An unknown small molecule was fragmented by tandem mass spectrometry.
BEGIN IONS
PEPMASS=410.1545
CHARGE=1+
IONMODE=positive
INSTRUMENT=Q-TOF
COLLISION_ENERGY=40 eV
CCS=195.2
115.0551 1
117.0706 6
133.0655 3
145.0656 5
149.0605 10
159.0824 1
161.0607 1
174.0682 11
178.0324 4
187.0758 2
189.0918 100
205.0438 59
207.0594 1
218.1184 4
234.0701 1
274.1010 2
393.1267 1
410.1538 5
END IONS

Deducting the [M+H]+ adduct from the precursor gives 410.1545 - 1.0073 = 409.1472 Da.
152 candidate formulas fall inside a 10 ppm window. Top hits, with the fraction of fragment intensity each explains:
C19H24FN3O4S +0.2 ppm, 100%
C17H18F3N7O2 -0.4 ppm, 100%
C15H23N9OS2 +1.3 ppm, 100%
C22H23N3O3S +3.0 ppm, 100%
Both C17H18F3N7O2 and C22H23N3O3S rationalize the MS/MS pattern to the same extent, and the correct formula is C22H23N3O3S (+3.0 ppm, RDBE 13).
Explained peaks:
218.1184 C13H16NO2+, loss of C9H8N2OS
205.0438 C10H9N2OS+, loss of C12H15NO2
189.0918 C12H13O2+, loss of C10H11N3OS
149.0605 C9H9O2+, loss of C13H15N3OS
145.0656 C10H9O+, loss of C12H15N3O2S
117.0706 C9H9+, loss of C13H15N3O3S
What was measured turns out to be O=c1[nH]c(CN2CCCC2c2ccc3c(c2)OCCO3)nc2sc3c(c12)CCC3, i.e. C22H23N3O3S.
